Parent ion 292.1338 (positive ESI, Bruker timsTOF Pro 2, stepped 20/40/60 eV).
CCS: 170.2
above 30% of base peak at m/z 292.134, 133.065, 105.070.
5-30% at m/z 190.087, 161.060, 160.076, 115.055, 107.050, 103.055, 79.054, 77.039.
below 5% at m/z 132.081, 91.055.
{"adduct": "[M+H]+", "formula": "C19H17NO2", "groups": "amide, benzene ring, alkyne", "smiles": "O=C(NCC#Cc1ccccc1)C1COc2ccccc2C1"}
